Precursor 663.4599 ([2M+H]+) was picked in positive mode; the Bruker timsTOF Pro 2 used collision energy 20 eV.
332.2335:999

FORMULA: C19H29N3O2
PRECURSOR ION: C38H59N6O4+
SMILES: CNC(=O)c1ccc(CN(C)C(=O)C(N)CC2CCCCC2)cc1
